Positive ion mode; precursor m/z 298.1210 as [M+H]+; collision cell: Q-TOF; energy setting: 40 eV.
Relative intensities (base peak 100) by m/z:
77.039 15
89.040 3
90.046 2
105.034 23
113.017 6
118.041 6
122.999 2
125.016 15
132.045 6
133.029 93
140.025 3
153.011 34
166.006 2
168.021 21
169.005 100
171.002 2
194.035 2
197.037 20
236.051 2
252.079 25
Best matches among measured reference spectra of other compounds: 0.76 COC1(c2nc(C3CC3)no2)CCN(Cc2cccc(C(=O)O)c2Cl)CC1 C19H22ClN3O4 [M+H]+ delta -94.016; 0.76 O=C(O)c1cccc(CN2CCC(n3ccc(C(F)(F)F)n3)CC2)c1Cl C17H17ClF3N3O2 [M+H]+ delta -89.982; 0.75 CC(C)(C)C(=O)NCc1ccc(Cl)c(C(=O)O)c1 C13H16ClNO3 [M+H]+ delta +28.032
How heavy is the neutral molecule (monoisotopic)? 297.1132
Formula: C15H20ClNO3
Which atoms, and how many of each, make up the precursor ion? C15H21ClNO3+
Which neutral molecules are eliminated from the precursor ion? C2H6O (ethanol) to 252.079
Unsaturation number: 6
Please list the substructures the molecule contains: ester; amide; benzene ring; aryl chloride
SMILES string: CCOC(=O)c1cc(CNC(=O)C(C)(C)C)ccc1Cl
Title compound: ethyl 2-chloro-5-[(2,2-dimethylpropanamido)methyl]benzoate
